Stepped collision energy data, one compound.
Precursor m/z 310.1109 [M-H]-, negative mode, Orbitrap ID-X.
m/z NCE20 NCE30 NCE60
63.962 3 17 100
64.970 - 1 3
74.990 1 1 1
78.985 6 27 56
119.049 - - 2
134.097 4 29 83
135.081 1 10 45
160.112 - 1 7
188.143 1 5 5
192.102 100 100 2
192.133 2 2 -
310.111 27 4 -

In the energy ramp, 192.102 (C11H14NO2-) starts as the base peak and 63.962 (O2S-) ends as it.
1. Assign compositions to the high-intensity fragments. 192.102 C11H14NO2-; 135.081 C9H11O-; 134.097 C9H12N-; 78.985 CH3O2S-; 63.962 O2S-
2. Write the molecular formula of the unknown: C15H21NO4S
3. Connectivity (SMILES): CC(C)c1ccc(OCC(=O)NC2CCS(=O)(=O)C2)cc1
